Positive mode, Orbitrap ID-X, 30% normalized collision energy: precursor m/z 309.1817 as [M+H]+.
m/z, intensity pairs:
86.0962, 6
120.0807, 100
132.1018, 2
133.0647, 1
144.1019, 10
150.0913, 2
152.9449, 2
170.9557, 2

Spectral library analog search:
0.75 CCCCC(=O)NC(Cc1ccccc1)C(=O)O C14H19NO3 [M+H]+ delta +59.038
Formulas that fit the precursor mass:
C9H24N8O2S (+0.4 ppm), C13H25FN2O5 (-1.1 ppm), C16H30ClFS (+1.1 ppm), C16H24N2O4 (+2.6 ppm); 11 CHNOPSFCl formulas within 5 ppm
Chemical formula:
C16H24N2O4
Any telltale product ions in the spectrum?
86.0962 = leucine/isoleucine immonium
What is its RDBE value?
6
Identify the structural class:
Hybrid peptides
Biosynthetic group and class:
Amino acids and Peptides; Small peptides; Dipeptides
Give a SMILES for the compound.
CC(C)CC(NC(=O)C(O)C(N)Cc1ccccc1)C(=O)O
Record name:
Bestatin
Genus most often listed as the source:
Streptomyces
